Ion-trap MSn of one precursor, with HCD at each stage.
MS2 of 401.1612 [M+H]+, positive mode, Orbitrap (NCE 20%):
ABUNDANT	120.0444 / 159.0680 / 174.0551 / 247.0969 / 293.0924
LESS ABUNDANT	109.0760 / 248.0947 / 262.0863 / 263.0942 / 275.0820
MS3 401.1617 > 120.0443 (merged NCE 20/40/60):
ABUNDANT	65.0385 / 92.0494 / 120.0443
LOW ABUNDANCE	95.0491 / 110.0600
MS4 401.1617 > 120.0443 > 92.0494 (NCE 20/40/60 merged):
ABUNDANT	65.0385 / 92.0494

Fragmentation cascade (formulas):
C23H21N4O3+ -(C16H15N3O2)-> C7H6NO+ -(CO)-> C6H6N+
1. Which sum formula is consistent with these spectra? C23H20N4O3
2. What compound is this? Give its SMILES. Cc1ccnc(NC(c2ccccc2[N+](=O)[O-])c2ccc3ccc(C)nc3c2O)c1
3. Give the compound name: BoNT-IN-1
